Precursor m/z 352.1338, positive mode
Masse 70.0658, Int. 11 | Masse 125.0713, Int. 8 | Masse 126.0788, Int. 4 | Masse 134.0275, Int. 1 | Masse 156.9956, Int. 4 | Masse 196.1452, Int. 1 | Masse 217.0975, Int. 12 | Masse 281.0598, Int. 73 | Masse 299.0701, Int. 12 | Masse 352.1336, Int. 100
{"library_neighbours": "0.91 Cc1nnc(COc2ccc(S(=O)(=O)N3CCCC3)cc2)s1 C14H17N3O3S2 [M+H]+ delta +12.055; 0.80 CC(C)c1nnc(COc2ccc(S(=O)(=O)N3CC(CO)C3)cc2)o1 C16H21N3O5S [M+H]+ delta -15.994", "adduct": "[M+H]+", "formula": "C16H21N3O4S", "precursor_ion": "C16H22N3O4S+", "fragments": "281.0598 C12H13N2O4S+, 217.0975 C12H13N2O2+, 156.9956 C6H5O3S+, 126.0788 C6H10N2O+, 125.0713 C6H9N2O+, 70.0658 C4H8N+", "neutral_losses": "C4H9N (pyrrolidine) to 281.0598", "diagnostic_ions": "70.0658 = pyrrolinium (proline/pyrrolidine immonium)", "smiles": "CC(C)c1nnc(COc2ccc(S(=O)(=O)N3CCCC3)cc2)o1", "instrument": "Bruker timsTOF Pro 2", "collision_energy": "20 eV"}
